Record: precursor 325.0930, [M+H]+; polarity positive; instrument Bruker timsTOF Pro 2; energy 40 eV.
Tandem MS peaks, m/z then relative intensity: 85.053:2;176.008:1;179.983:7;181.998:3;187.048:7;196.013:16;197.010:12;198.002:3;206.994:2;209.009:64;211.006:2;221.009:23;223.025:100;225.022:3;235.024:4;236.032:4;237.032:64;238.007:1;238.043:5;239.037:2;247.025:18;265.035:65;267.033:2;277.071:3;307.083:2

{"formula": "C13H16ClF3N2O2", "smiles": "CC(O)CC1COCCN1c1ncc(C(F)(F)F)cc1Cl"}
